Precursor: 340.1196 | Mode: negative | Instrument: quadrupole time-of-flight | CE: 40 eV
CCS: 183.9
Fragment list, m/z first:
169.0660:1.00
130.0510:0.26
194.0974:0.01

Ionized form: [M-H]-
Neutral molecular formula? C19H19NO5
Assigned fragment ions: 169.0660 C12H9O-, 130.0510 C5H8NO3-
Which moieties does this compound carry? carboxylic acid, amide, benzene ring, morpholine
Which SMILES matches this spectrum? O=C(O)C1CN(C(=O)COc2ccccc2-c2ccccc2)CCO1
